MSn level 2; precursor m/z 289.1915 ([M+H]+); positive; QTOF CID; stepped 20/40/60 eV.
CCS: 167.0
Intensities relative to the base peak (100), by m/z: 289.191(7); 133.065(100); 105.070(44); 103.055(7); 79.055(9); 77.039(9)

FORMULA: C17H24N2O2
SMILES: c1(C)cccc(C)c1C(=O)N1CCCC(CC(N)=O)CC1
NAME: 2-[1-(2,6-dimethylbenzoyl)azepan-4-yl]acetamide
